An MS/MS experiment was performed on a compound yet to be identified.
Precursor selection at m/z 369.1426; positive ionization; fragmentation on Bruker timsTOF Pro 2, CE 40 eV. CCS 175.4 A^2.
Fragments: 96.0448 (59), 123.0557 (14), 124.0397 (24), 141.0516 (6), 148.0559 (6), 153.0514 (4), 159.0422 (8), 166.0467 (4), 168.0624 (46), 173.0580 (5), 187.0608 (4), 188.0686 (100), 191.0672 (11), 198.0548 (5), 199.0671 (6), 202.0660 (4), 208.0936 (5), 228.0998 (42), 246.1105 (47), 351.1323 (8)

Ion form [M+H]+; neutral M computed as 369.1426 - 1.0073 = 368.1353.
Accurate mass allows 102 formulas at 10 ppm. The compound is C18H19F3N2O3 (+1.5 ppm, 9 rings plus double bonds).
Given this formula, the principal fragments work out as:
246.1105 C12H15F3NO+, loss of C6H5NO2
228.0998 C12H13F3N+, loss of C6H7NO3
188.0686 C9H9F3N+, loss of C9H11NO3
168.0624 C9H8F2N+, loss of C9H12FNO3
124.0397 C6H6NO2+, loss of C12H14F3NO
123.0557 C6H7N2O+, loss of C12H13F3O2
96.0448 C5H6NO+, loss of C13H14F3NO2
Give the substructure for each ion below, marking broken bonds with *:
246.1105 *N1CC(c2cccc(C(F)(F)F)c2)OCC1C
124.0397 *C(=O)Cc1cc(C)on1
96.0448 *Cc1cc(C)on1
Which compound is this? 2-(5-methyl-1,2-oxazol-3-yl)-1-{5-methyl-2-[3-(trifluoromethyl)phenyl]morpholin-4-yl}ethan-1-one, C18H19F3N2O3, SMILES Cc1cc(CC(=O)N2CC(c3cccc(C(F)(F)F)c3)OCC2C)no1.
